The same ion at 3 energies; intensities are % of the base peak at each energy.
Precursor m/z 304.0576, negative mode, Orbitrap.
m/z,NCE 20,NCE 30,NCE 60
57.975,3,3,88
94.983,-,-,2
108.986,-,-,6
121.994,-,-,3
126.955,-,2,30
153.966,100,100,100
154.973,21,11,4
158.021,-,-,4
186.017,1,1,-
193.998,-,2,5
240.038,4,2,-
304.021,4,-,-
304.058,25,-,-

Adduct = [M-H]-
Fragments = 154.973 C5H3N2S2-; 153.966 C5H2N2S2-
Formula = C14H15N3OS2
Smiles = COc1c(C)cnc(CSc2nc3sccc3[nH]2)c1C
